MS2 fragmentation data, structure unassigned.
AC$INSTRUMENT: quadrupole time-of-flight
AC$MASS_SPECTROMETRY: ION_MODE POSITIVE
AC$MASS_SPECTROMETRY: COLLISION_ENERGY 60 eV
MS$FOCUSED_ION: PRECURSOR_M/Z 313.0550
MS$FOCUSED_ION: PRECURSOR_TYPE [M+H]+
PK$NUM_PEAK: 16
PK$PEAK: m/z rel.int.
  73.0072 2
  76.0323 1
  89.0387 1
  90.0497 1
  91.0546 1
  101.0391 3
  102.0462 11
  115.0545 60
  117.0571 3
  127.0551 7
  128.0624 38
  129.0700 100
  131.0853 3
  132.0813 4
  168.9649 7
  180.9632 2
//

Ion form [M+H]+; neutral M computed as 313.0550 - 1.0073 = 312.0477.
The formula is C13H17BrN2O2 (+1.2 ppm, RDBE 6).
Main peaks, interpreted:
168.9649 C7H6Br+, loss of C6H12N2O2
129.0700 C10H9+, loss of C3H9BrN2O2
128.0624 C10H8+, loss of C3H10BrN2O2
127.0551 C10H7+, loss of C3H11BrN2O2
115.0545 C9H7+, loss of C4H11BrN2O2
For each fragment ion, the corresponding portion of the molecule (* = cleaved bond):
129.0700 *CC1(c2ccccc2*)CC1
128.0624 *CC1(c2ccccc2*)CC1
127.0551 *CC1(c2ccccc2*)CC1
115.0545 *c1ccccc1C1(*)CC1
Result: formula C13H17BrN2O2, SMILES NC(CO)C(=O)NCC1(c2ccccc2Br)CC1
